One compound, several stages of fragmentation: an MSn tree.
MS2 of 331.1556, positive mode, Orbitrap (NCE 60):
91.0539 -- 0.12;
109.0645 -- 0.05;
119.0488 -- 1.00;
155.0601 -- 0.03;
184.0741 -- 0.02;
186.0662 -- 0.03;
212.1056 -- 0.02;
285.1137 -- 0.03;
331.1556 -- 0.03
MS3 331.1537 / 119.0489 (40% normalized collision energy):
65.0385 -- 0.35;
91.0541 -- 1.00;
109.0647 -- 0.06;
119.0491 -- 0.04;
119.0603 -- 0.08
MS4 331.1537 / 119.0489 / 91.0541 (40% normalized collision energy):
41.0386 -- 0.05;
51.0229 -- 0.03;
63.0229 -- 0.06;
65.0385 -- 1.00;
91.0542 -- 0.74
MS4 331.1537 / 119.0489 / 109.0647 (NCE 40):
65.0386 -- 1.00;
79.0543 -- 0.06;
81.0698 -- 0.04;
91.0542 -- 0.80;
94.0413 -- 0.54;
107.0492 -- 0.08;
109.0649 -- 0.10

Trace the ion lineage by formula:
C20H19N4O+, minus C12H12N4 gives C8H7O+, minus CO gives C7H7+
1. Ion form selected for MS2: [M+H]+
2. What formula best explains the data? C20H18N4O
3. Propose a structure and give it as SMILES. CCn1nc(NC(=O)c2ccc(C)cc2)c2cc3ccccc3nc21
